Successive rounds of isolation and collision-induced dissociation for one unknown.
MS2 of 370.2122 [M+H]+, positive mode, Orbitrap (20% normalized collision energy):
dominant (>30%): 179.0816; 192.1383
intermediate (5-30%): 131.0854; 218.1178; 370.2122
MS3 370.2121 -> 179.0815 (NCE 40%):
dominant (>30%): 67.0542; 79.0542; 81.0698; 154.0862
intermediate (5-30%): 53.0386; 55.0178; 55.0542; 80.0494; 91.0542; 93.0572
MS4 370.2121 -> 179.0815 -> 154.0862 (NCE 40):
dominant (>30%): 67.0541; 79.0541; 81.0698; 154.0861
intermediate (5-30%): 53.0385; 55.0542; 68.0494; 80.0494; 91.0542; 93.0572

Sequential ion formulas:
C21H28N3O3+ -(C12H17NO)-> C9H11N2O2+
1. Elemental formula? C21H27N3O3
2. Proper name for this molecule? 2-(2-phenylethyl)-N-[(4,5,6,7-tetrahydro-1,2-benzoxazol-3-yl)methyl]morpholine-4-carboxamide
3. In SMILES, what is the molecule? O=C(NCc1noc2c1CCCC2)N1CCOC(CCc2ccccc2)C1
